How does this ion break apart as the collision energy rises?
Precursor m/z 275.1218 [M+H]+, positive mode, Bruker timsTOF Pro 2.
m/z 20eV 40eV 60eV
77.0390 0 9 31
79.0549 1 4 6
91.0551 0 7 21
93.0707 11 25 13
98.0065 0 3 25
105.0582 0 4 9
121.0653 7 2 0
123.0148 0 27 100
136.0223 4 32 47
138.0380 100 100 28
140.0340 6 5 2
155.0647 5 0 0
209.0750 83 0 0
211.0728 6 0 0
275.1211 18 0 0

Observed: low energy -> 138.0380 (C7H8NS+) base peak; high energy -> 123.0148 (C6H5NS+) base peak.
FRAGMENTS	209.0750 C10H13N2OS+, 138.0380 C7H8NS+, 136.0223 C7H6NS+, 123.0148 C6H5NS+, 98.0065 C4H4NS+, 93.0707 C7H9+, 91.0551 C7H7+, 77.0390 C6H5+
FORMULA	C15H18N2OS
SMILES	O=C(NC(c1nccs1)C1CC1)C1CC2C=CC1C2
